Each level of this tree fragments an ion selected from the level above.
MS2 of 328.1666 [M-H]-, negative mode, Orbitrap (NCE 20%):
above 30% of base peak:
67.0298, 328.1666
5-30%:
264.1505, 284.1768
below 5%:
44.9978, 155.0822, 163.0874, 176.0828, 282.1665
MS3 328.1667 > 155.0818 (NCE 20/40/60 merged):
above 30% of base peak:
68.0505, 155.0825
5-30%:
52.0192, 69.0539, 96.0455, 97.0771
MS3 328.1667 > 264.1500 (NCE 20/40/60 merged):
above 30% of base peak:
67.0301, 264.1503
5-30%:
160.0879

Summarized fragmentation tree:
C18H22N3O3- -(C11H11NO)-> C7H11N2O2-
C18H22N3O3- -(CH4O3)-> C17H18N3-
- Elemental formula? C18H23N3O3
- Putative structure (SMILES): c1cccc(CNC2CC(Cn3cc(C(=O)O)cn3)CC2O)c1C
